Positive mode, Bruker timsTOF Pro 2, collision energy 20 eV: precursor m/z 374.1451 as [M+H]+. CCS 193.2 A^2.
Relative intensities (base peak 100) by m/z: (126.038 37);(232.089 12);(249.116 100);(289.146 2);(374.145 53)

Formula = C18H20FN5OS
Name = 1-(2-fluorophenyl)-5-propyl-N-[1-(1,3-thiazol-2-yl)propyl]-1H-1,2,4-triazole-3-carboxamide
Smiles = CCCc1nc(C(=O)NC(CC)c2nccs2)nn1-c1ccccc1F
